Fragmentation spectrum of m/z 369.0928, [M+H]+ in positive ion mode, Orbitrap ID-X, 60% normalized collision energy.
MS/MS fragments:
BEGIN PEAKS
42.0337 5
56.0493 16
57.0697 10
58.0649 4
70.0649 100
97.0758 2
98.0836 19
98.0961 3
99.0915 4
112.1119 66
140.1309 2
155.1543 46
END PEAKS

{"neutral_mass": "368.0848", "precursor_ion": "C15H22BrN4O2+", "fragments": "155.1543 C9H19N2+, 112.1119 C7H14N+, 98.0836 C5H10N2+, 70.0649 C4H8N+, 58.0649 C3H8N+, 57.0697 C4H9+, 56.0493 C3H6N+, 42.0337 C2H4N+", "diagnostic_ions": "57.0697 = butyl cation", "formula": "C15H21BrN4O2", "rdbe": "7", "groups": "tertiary amine, piperazine, furan, aryl bromide", "smiles": "c1cc(Br)oc1-c1nnc(CN2CCN(CC(C)C)CC2)o1"}
